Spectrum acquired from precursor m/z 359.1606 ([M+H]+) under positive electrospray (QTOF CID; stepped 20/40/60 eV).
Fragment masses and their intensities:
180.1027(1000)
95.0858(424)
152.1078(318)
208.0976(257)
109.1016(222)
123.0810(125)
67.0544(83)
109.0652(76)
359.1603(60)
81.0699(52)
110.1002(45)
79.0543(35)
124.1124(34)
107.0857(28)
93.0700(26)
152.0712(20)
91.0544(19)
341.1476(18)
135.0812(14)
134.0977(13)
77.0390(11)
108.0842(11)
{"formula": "C19H22N2O5", "smiles": "COC(=O)c1ccc(NC(=O)CN2C(=O)CC3(CCCCC3)C2=O)cc1"}
